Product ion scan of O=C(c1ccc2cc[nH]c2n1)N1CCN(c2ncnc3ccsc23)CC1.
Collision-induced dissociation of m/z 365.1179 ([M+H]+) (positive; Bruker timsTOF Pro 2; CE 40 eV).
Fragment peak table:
117.0453 (100, C7H5N2+), 145.0401 (34, C8H5N2O+), 214.0980 (15, C12H12N3O+), 221.0861 (6, C10H13N4S+), 135.0559 (5), 178.0441 (3, C8H8N3S+), 188.0823 (3, C10H10N3O+)
